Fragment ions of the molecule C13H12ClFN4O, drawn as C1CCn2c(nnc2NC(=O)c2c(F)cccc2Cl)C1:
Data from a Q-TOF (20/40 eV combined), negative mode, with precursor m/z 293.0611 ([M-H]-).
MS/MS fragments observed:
HIGH: m/z 128.992 [C6H3ClF-], 245.023 [C11H6ClN4O-], 273.053 [C13H10ClN4O-]
MID: m/z 128.989, 245.030, 293.061 [C13H11ClFN4O-]
LOW: m/z 135.032 [C5H3N4O-]
Collision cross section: 166.8
